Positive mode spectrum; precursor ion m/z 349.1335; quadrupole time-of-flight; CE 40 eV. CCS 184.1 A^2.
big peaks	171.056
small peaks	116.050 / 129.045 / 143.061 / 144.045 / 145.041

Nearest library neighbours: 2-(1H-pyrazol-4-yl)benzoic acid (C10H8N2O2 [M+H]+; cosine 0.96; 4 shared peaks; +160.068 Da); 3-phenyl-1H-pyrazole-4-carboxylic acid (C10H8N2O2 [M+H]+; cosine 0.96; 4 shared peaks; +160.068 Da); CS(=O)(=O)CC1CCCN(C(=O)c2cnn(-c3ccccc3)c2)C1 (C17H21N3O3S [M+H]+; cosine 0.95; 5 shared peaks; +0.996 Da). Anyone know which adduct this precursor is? [M+H]+. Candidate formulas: C16H20N4O3S (+1.8 ppm), C19H16F4N2 (+3.6 ppm), C12H22ClN6O2P (+9.1 ppm); 88 CHNOPSFCl formulas within 10 ppm. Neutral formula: C16H20N4O3S. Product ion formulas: 171.056 C10H7N2O+. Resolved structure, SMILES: CS(=O)(=O)NC1CCN(C(=O)c2cnn(-c3ccccc3)c2)CC1.
